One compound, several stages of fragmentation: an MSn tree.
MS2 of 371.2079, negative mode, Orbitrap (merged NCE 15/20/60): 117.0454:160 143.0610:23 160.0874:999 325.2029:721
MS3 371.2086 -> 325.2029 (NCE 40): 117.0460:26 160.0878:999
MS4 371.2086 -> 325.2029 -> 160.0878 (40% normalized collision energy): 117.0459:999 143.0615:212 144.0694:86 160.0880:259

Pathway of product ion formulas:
C20H27N4O3- -(CH2O2)-> C19H25N4O- -(C10H15NO)-> C9H10N3-
ADDUCT: [M+HCOO]-
FORMULA: C19H26N4O
SMILES: CC(NC(=O)NC1CCC2CCCC2C1)c1nc2ccccc2[nH]1
